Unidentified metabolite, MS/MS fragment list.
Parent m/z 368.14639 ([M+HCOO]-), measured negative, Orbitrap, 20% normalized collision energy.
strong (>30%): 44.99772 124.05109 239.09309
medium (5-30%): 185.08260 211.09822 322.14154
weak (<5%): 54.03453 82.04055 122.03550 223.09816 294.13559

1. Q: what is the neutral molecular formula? C16H17N7O
2. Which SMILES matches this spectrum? OC1(c2cnnn2C)CN(c2cc(C)nc(-c3ccccn3)n2)C1
